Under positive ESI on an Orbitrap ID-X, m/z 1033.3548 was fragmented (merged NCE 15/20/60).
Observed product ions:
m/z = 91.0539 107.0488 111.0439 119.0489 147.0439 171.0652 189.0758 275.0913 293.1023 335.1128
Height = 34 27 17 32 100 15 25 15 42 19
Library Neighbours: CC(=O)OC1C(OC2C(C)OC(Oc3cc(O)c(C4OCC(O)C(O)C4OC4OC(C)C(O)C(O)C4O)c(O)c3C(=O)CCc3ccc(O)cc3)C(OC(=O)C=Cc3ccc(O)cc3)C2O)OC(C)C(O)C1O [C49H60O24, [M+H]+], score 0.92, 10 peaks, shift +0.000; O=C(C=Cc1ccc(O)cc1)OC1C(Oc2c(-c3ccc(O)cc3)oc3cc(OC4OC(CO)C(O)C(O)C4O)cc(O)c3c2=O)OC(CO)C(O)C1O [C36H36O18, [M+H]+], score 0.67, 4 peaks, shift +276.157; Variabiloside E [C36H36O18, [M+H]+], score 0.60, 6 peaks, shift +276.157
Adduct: [M+H]+
Formula: C49H60O24
Fragments: 189.0758 C8H13O5+; 171.0652 C8H11O4+; 147.0439 C9H7O2+; 119.0489 C8H7O+; 111.0439 C6H7O2+; 107.0488 C7H7O+; 91.0539 C7H7+
Diagnostic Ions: 147.0439 = coumaroyl acylium; 107.0488 = hydroxybenzyl; 91.0539 = benzyl/tropylium
Class: Organooxygen compounds / Carbohydrates and carbohydrate conjugates
Smiles: CC(=O)OC1C(C)OC(OC2C(C)OC(OC3C(C)OC(c4c(O)cc(OC5OC(CO)C(O)C5O)c(C(=O)CCc5ccc(O)cc5)c4O)C(O)C3O)C(O)C2OC(=O)C=Cc2ccc(O)cc2)C(O)C1O
